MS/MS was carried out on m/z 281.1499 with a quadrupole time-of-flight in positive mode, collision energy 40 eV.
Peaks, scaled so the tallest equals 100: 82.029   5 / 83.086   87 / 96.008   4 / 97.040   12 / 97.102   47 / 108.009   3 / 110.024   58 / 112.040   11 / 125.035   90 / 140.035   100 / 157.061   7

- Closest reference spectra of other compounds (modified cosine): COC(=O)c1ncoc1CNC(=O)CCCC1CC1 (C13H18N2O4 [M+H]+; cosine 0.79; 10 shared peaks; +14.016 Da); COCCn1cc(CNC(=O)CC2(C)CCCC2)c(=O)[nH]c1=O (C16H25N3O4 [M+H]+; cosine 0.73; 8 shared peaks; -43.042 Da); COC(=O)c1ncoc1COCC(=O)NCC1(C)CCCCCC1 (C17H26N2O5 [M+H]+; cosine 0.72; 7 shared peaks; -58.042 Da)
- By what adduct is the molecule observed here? [M+H]+
- Possible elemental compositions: C14H20N2O4 (+1.1 ppm), C12H22F2N2OS (+1.9 ppm), C11H21FN2O5 (-3.0 ppm), C13H25ClO4 (-5.4 ppm), C12H25FN2S2 (-6.1 ppm); 18 CHNOPSFCl formulas within 10 ppm
- MolecularFormula: C14H20N2O4
- Putative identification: methyl 5-{[2-(1-methylcyclopentyl)acetamido]methyl}-1,3-oxazole-4-carboxylate
- Putative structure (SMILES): COC(=O)c1ncoc1CNC(=O)CC1(C)CCCC1
